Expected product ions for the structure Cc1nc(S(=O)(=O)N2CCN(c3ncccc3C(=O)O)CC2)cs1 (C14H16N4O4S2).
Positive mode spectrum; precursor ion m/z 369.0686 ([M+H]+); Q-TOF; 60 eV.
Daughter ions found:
m/z Int. Annotation
78.0345 112 C5H4N+
79.0421 105 C5H5N+
93.0457 342 C5H5N2+
106.0292 100 C6H4NO+
119.0608 199 C7H7N2+
121.0401 999 C6H5N2O+
131.0609 97 C8H7N2+
133.0400 118 C7H5N2O+
139.0506 245 C6H7N2O2+
147.0559 315 C8H7N2O+
161.0715 105 C9H9N2O+
170.0719 102 C10H8N3+
CCS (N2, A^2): 182.7
